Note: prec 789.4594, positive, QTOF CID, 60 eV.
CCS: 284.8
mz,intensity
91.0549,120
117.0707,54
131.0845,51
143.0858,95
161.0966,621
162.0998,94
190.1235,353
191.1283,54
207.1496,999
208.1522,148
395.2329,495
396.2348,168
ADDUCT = [2M+H]+
FORMULA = C24H30N2O3
GROUPS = amide, benzene ring
NAME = N-({4-[methyl(propan-2-yl)carbamoyl]phenyl}methyl)-4-phenyloxane-4-carboxamide
SMILES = CC(C)N(C)C(=O)c1ccc(CNC(=O)C2(c3ccccc3)CCOCC2)cc1
